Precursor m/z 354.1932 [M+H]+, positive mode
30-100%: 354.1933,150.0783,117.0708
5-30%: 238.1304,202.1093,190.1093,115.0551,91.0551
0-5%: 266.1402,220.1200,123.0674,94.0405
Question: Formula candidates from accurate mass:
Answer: C19H23N5O2 (+2.1 ppm), C17H28N3O3P (-2.6 ppm), C17H33Cl2NO2 (-8.2 ppm); 34 CHNOPSFCl formulas within 10 ppm
Question: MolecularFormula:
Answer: C19H23N5O2
Question: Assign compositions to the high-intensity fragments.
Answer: 238.1304 C10H16N5O2+, 202.1093 C10H12N5+, 190.1093 C9H12N5+, 150.0783 C6H8N5+, 117.0708 C9H9+, 115.0551 C9H7+, 91.0551 C7H7+
Question: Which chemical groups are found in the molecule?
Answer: alcohol; benzene ring; imidazole; pyrimidine
Question: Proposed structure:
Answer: CC(O)C(CO)n1cnc2c(N(C)C3Cc4ccccc4C3)ncnc21
Question: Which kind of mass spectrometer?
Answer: Bruker timsTOF Pro 2
Question: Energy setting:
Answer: stepped 20/40/60 eV
Question: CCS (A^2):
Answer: 184.6
